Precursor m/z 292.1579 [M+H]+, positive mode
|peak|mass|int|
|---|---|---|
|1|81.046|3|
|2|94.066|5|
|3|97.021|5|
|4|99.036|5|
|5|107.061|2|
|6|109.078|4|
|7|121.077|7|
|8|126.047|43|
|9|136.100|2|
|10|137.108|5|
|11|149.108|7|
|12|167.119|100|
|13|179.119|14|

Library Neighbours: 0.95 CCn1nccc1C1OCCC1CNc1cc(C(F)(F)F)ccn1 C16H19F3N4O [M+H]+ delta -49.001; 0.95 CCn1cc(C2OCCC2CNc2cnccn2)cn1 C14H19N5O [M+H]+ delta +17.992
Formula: C14H18FN5O
Fragments: 179.119 C10H15N2O+, 167.119 C9H15N2O+, 126.047 C5H5FN3+
Rdbe: 8
Name: rac-N-{[(2R,3S)-2-(1-ethyl-1H-pyrazol-4-yl)oxolan-3-yl]methyl}-5-fluoropyrimidin-2-amine
Smiles: CCn1cc(C2OCCC2CNc2ncc(F)cn2)cn1
Instrument: Bruker timsTOF Pro 2
Collision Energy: 20/40/60 eV combined
Ccs: 165.3
